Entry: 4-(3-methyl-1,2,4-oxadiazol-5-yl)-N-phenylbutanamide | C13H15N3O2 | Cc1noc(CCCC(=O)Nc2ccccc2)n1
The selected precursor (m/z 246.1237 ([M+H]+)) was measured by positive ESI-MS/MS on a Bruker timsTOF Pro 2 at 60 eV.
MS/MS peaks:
62.0140 0.02 / 69.0338 0.03 C4H5O+ / 69.0442 0.03 C3H5N2+ / 77.0390 1.00 C6H5+ / 80.0485 0.03 / 82.0534 0.02 C4H6N2+ / 83.0242 0.19 C3H3N2O+ / 83.0595 0.03 C4H7N2+ / 92.0492 0.03 C6H6N+ / 93.0557 0.04 C6H7N+ / 94.0655 0.47 C6H8N+ / 95.0730 0.02 / 97.0288 0.02 / 99.0546 0.02 C4H7N2O+ / 130.0677 0.06
CCS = 154.9
